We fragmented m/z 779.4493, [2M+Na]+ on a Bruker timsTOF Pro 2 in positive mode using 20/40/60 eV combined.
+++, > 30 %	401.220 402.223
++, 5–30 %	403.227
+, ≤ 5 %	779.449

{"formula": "C24H30N2O2"}
